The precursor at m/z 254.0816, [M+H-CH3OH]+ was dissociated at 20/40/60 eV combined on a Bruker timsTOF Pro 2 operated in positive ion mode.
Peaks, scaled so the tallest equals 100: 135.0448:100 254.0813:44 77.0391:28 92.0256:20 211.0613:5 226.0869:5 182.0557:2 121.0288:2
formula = C16H15NO4
smiles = COC(=O)c1cccc(NC(=O)c2ccccc2OC)c1
name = methyl 3-(2-methoxybenzamido)benzoate
